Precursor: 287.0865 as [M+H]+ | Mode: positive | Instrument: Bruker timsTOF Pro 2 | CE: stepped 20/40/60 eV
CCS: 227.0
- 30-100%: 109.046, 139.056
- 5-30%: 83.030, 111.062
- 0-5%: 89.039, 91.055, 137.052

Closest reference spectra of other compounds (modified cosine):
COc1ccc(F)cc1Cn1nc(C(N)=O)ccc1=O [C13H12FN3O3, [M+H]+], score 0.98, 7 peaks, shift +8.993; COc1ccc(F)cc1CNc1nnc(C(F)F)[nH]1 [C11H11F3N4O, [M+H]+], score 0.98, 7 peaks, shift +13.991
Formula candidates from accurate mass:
C12H12F6O (0.0 ppm), C12H15FN2O3S (+1.7 ppm), C7H18N4O4S2 (+8.0 ppm); 43 CHNOPSFCl formulas within 10 ppm
From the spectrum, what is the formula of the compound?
C12H15FN2O3S
Peak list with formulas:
139.056 C8H8FO+; 111.062 C7H8F+; 109.046 C7H6F+; 83.030 C5H4F+
Which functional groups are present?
amide; imide; methoxy; urea; thioether; benzene ring; aryl fluoride
Structure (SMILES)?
CNC(=O)NC(=O)CSCc1cc(F)ccc1OC
